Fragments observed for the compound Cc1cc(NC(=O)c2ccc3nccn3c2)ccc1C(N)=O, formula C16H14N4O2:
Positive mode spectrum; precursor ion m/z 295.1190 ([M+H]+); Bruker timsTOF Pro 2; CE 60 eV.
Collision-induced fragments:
# 质荷比,相对强度,归属
77.039,0.04,C6H5+
78.034,0.22,
90.034,0.10,C6H4N+
91.030,0.05,
91.042,0.05,C6H5N+
91.055,0.02,C7H7+
92.037,0.09,
106.065,0.03,C7H8N+
107.061,0.02,C6H7N2+
117.045,1.00,C7H5N2+
118.053,0.71,C7H6N2+
145.040,0.11,C8H5N2O+
